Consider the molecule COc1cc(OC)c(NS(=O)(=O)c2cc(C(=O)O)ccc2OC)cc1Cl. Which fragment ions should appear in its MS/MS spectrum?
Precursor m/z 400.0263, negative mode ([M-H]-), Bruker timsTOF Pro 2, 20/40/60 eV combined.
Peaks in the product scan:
large [over 30%]: 121.0297 [C7H5O2-] 155.9857 171.0098 186.0333 [C8H9ClNO2-] 400.0270 [C16H15ClNO7S-]
medium [5 to 30%]: 341.0135 [C14H12ClNO5S-] 356.0375 [C15H15ClNO5S-]
